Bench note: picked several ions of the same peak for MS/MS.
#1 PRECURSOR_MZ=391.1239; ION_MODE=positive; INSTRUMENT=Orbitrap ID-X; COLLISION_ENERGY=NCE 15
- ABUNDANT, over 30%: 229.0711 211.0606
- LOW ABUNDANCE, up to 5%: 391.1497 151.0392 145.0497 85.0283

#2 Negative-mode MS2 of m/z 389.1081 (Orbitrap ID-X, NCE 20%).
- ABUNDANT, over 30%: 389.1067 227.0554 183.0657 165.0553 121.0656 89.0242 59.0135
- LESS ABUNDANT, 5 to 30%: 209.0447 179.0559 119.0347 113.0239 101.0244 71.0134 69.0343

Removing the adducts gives 390.1166 from 391.1239 as [M+H]+, 390.1154 from 389.1081 as [M-H]-.
formula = C16H22O11
fragments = from the [M-H]- precursor, 227.0554 C10H11O6-, 183.0657 C9H11O4-, 165.0553 C9H9O3-, 121.0656 C8H9O-, 59.0135 C2H3O2-
smiles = CC1OC(=O)CC2C(C(=O)O)=COC(OC3OC(CO)C(O)C(O)C3O)C12
